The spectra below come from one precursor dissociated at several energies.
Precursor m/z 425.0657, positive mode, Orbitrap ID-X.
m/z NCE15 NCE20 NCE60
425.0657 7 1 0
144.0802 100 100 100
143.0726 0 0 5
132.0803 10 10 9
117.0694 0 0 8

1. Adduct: [M+H]+
2. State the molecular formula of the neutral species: C18H20N2O4S3
3. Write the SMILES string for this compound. O=S1(=O)CC(NCCc2c[nH]c3ccccc23)C(S(=O)(=O)c2cccs2)C1
